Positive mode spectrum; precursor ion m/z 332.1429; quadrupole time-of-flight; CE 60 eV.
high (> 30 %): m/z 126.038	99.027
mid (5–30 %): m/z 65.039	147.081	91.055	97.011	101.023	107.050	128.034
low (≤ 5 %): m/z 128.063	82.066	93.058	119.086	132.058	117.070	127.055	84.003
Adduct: [M+H]+
Formula: C17H21N3O2S
Smiles: CCc1cnc(CNC(=O)NCCc2ccc3c(c2)CCO3)s1
Name: 1-[2-(2,3-dihydro-1-benzofuran-5-yl)ethyl]-3-[(5-ethyl-1,3-thiazol-2-yl)methyl]urea
